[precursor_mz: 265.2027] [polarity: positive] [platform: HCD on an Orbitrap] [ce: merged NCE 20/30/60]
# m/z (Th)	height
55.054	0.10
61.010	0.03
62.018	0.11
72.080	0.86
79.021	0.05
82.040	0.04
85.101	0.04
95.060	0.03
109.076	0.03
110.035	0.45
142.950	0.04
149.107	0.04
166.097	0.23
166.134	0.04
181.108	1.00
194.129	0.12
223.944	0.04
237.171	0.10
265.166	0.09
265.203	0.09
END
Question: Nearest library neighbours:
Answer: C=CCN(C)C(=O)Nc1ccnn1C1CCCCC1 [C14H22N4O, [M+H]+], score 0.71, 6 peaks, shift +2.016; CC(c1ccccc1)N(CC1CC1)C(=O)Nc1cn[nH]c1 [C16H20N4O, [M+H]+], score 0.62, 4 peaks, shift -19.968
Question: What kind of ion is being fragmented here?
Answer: [M+H]+
Question: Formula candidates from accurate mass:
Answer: C14H24N4O (+1.6 ppm), C11H25FN4O2 (-2.8 ppm), C12H29N2O2P (-4.7 ppm)
Question: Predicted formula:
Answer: C14H24N4O
Question: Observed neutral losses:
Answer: C2H4 (ethylene) to 237.171
Question: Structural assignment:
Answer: CC(C)CC(C)n1nccc1NC(=O)N1CC(C)C1
